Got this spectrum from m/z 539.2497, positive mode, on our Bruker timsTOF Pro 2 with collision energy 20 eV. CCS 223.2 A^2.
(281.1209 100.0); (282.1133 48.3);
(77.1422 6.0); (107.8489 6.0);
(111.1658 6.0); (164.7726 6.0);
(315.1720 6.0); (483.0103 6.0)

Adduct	[2M+Na]+
Neutral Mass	258.1292
Formula	C11H16F2N4O
